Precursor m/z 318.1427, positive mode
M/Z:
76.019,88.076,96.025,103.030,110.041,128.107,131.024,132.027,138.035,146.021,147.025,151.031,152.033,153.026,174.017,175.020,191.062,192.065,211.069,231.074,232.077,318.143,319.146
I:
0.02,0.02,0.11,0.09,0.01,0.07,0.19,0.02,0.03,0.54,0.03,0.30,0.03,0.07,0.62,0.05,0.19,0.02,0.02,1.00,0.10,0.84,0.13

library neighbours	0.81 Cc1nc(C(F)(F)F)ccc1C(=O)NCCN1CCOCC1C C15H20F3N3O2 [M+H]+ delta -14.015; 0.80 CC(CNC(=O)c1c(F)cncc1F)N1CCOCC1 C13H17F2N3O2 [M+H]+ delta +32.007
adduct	[M+H]+
formula	C14H18F3N3O2
fragments	231.074 C10H10F3N2O+, 191.062 C10H8FN2O+, 174.017 C7H3F3NO+, 151.031 C7H4FN2O+, 146.021 C6H3F3N+
neutral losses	C4H9NO (morpholine) to 231.074
groups	amide; tertiary amine; pyridine; morpholine; trifluoromethyl
smiles	FC(F)(F)c1ncccc1C(=O)NC(C)CN1CCOCC1
instrument	Bruker timsTOF Pro 2
collision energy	20/40/60 eV combined
ccs	165.0
